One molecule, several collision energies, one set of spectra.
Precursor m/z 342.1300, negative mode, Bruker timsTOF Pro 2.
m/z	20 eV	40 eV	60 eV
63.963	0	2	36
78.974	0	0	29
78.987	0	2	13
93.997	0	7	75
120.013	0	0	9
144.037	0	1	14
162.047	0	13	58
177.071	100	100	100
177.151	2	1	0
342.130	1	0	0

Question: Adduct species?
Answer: [M-H]-
Question: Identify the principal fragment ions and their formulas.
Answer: 144.037 C5H8N2OS-; 93.997 CH4NO2S-; 78.987 CH3O2S-; 78.974 HNO2S-; 63.963 O2S-
Question: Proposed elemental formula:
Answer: C15H22FN3O3S
Question: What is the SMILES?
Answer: Cc1cc(CNC(=O)N2CCC(NS(C)(=O)=O)CC2)ccc1F
